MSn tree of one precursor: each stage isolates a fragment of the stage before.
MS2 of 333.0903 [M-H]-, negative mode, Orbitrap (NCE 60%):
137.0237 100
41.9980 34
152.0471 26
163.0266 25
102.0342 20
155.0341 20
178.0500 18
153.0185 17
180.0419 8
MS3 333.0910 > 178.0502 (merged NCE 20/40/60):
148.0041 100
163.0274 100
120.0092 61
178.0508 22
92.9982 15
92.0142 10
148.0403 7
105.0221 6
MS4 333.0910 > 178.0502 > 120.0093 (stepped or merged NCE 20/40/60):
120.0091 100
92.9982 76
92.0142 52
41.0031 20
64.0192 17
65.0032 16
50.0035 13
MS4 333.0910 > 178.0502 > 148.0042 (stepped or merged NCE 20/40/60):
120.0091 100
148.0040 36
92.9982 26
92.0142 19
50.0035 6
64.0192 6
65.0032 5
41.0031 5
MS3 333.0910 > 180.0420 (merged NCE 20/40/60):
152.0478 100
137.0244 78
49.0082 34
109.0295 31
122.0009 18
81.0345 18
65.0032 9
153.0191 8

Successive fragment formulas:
C16H17N2O4S- -(C7H9NOS)-> C9H8NO3- -(C3H6O)-> C6H2NO2-
C16H17N2O4S- -(C7H9NOS)-> C9H8NO3- -(C2H6)-> C7H2NO3-
C16H17N2O4S- -(C7H9N2S)-> C9H8O4-
So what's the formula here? C16H18N2O4S
Report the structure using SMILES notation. COc1cc(C(=O)NN=Cc2ccsc2C)cc(OC)c1OC
